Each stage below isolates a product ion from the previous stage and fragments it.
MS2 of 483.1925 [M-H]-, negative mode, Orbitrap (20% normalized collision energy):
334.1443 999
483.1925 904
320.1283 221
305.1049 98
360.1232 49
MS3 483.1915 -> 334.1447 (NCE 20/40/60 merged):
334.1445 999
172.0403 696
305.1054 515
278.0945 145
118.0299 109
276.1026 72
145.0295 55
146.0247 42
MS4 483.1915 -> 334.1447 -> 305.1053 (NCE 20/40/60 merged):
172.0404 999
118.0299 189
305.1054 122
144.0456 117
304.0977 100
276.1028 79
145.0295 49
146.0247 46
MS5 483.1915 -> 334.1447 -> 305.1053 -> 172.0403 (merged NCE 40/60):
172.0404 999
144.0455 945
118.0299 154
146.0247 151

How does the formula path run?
C29H27N2O5- -(C8H7NO2)-> C21H20NO3- -(C2H5)-> C19H15NO3-
Q: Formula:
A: C29H28N2O5
Q: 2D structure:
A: CCOc1ccc2c(c1)c(=O)c(C(=O)c1ccc(CC)cc1)cn2CC(=O)Nc1ccccc1OC
